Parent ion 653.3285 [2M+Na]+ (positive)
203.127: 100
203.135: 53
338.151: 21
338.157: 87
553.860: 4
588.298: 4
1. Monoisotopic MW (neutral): 315.1695
2. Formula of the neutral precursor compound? C16H21N5O2
3. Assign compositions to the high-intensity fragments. 203.127 C9H16N4Na+
4. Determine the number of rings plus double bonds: 9
5. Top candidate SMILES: CCN1CCN(C(=O)c2ccc(C)[nH]c2=O)CC1c1ncc[nH]1
6. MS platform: Bruker timsTOF Pro 2
7. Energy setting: 60 eV
8. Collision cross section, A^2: 240.0
